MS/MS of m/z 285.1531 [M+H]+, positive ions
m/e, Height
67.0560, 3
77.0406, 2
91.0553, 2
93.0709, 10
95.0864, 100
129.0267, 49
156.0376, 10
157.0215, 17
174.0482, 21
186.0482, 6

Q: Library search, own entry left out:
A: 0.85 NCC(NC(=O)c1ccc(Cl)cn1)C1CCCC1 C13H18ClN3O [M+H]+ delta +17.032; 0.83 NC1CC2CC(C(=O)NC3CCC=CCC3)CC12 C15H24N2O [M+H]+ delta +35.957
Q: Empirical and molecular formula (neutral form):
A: C13H18F2N4O
Q: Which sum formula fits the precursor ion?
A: C13H19F2N4O+
Q: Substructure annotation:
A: amide; primary amine; pyrimidine
Q: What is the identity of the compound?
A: N-[(1-aminocyclohexyl)methyl]-6-(difluoromethyl)pyrimidine-4-carboxamide
Q: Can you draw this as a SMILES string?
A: C1(N)(CNC(=O)c2cc(C(F)F)ncn2)CCCCC1
Q: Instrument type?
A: Bruker timsTOF Pro 2
Q: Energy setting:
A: 40 eV
Q: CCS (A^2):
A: 168.7
